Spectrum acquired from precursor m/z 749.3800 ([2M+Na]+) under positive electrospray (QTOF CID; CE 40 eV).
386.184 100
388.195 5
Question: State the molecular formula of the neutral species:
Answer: C22H25N3O2
Question: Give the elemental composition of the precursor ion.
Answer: C44H50N6NaO4+
Question: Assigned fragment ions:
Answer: 386.184 C22H25N3NaO2+
Question: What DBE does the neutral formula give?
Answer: 12
